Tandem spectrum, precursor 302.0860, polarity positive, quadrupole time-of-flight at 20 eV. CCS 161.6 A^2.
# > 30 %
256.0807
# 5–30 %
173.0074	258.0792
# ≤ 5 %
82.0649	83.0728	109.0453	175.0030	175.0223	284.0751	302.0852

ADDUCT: [M+H]+
CANDIDATE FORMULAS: C13H16FNO4S (+1.1 ppm), C7H20N5O2PS2 (-2.9 ppm), C12H15NO8 (-3.5 ppm), C8H20ClN5OS2 (-3.5 ppm); 44 CHNOPSFCl formulas within 10 ppm
FORMULA: C13H16FNO4S
FRAGMENTS: 256.0807 C12H15FNO2S+; 173.0074 C7H6FO2S+; 109.0453 C7H6F+
DIAGNOSTIC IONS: 109.0453 = fluorobenzyl
SMILES: Cc1cc(S(=O)(=O)N2CCC(C)(C(=O)O)C2)ccc1F
